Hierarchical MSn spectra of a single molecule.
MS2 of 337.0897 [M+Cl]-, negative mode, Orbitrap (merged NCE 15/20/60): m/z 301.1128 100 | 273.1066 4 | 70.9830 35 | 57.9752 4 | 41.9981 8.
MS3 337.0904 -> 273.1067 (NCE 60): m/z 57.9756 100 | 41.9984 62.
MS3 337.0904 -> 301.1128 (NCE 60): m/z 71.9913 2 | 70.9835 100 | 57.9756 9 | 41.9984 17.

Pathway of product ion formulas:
C15H18ClN4OS- -(ClH)-> C15H17N4OS-
FORMULA: C15H18N4OS
SMILES: Cc1ccc(C)c(C2CCCN2C(=O)Nc2cnns2)c1
NAME: 2-(2,5-dimethylphenyl)-N-(1,2,3-thiadiazol-5-yl)pyrrolidine-1-carboxamide
